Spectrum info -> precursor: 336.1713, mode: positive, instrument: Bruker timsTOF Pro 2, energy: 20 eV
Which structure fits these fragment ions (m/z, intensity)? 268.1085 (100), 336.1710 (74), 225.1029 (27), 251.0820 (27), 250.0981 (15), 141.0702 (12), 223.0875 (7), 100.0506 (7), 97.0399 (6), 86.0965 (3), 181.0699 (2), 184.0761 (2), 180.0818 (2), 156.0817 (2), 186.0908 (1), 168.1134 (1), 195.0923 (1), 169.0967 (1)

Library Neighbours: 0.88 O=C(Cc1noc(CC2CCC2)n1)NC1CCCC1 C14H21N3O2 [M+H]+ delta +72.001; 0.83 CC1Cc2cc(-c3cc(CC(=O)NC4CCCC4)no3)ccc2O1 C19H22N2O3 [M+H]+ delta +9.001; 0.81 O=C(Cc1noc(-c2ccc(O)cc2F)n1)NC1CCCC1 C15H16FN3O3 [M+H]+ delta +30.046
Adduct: [M+H]+
Neutral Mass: 335.1634
Formula: C20H21N3O2
Rdbe: 12
Smiles: O=C(Cc1noc(Cc2cccc3ccccc23)n1)NC1CCCC1
